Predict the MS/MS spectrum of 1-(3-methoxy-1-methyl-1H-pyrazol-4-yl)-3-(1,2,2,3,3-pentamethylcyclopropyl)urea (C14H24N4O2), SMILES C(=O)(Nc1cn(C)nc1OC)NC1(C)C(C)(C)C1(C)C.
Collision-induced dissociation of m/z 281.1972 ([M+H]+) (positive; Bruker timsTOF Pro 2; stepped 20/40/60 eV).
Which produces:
high (> 30 %) | 86.0971; 128.1440
mid (5–30 %) | 85.0911
low (≤ 5 %) | 84.0830; 281.1920
